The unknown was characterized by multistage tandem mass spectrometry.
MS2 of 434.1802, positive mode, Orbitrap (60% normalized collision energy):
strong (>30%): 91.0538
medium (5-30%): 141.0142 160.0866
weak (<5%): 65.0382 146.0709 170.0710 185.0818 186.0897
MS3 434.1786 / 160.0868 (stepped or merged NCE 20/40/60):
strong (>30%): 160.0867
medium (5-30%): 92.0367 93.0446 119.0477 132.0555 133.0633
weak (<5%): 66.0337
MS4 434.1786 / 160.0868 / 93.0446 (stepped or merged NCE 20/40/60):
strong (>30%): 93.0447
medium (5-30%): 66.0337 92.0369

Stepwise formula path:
C24H22F2N5O+, minus C15H12F2N2O gives C9H10N3+, minus C4H5N gives C5H5N2+
Question: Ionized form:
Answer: [M+H]+
Question: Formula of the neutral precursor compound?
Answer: C24H21F2N5O
Question: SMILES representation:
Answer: O=C(c1cc(F)ccc1F)N1CCC2(C1)Nc1cccnc1N=C2NCc1ccccc1
